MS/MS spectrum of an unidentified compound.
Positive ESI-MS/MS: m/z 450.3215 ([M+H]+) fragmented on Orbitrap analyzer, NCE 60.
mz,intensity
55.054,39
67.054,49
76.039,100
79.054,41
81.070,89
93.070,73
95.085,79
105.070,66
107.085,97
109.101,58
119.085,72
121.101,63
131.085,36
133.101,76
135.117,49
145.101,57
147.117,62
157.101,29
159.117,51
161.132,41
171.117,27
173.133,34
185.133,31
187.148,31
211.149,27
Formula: C26H43NO5
Rdbe: 6
Smiles: CC(CCC(=O)NCC(=O)O)C1CCC2C3CCC4CC(O)CCC4(C)C3CC(O)C12C
Name: Glycodeoxycholic acid
